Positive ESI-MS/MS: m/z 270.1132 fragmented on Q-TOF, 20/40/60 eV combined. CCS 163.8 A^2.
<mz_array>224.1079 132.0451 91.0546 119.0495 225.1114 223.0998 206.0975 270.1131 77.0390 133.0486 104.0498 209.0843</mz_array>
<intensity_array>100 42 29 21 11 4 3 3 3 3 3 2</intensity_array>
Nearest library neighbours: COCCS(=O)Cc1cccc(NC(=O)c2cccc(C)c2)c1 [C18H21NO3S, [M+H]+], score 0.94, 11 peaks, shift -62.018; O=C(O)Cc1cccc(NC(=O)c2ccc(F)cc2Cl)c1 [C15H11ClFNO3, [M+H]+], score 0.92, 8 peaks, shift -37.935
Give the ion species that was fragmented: [M+H]+
Which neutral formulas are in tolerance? C10H21Cl2N3O (-0.9 ppm), C13H16FNO4 (-1.5 ppm), C16H15NO3 (+2.7 ppm), C10H16N5O2P (+6.5 ppm); 21 CHNOPSFCl formulas within 10 ppm
Which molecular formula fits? C16H15NO3
Diagnostic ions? 91.0546 = benzyl/tropylium; 77.0390 = phenyl
functional_groups: carboxylic acid, amide, benzene ring
Best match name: 2-[3-(3-methylbenzamido)phenyl]acetic acid
Structure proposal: Cc1cccc(C(=O)Nc2cccc(CC(=O)O)c2)c1
